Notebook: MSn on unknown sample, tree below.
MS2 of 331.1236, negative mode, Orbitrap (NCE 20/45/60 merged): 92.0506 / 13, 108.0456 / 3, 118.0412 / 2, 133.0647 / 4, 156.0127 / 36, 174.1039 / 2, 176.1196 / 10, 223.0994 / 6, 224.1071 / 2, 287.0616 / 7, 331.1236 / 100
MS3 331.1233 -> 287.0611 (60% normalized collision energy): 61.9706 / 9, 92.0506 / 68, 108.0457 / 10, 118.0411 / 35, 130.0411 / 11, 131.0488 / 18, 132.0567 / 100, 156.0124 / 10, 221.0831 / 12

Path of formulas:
C16H19N4O2S- -(C3H8)-> C13H11N4O2S-
Note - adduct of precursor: [M-H]-
Chemical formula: C16H20N4O2S
Structure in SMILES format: Cc1ccc(S(=O)(=O)Nc2ccc(N3CCCCC3)nc2)cn1
